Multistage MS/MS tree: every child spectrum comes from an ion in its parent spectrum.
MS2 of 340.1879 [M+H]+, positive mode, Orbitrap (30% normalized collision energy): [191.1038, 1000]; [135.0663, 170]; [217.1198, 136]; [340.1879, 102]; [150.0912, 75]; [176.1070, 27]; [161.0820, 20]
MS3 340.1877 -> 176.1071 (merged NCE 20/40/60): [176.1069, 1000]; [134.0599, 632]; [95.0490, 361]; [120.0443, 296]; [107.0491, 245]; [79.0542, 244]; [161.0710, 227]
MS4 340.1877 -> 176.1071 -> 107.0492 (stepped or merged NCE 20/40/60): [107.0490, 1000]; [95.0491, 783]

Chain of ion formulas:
C17H22N7O+ -(C6H8N6)-> C11H14NO+ -(C4H7N)-> C7H7O+
{"formula": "C17H21N7O", "smiles": "CCn1nnc2c(N3CCN(c4ccccc4OC)CC3)ncnc21"}
